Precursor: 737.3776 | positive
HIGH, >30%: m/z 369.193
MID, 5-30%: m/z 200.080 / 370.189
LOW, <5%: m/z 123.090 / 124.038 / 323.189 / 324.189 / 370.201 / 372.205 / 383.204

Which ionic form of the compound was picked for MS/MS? [2M+H]+
Assigned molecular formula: C20H24N4O3
Exercise: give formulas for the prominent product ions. 369.193 C20H25N4O3+; 200.080 C11H10N3O+
Can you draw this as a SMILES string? Cc1nc(C)n(-c2ccc(C(=O)N3C(C(=O)O)CC4CCCCC43)cc2)n1
Instrument: Bruker timsTOF Pro 2
Energy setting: 40 eV
Collision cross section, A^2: 278.0
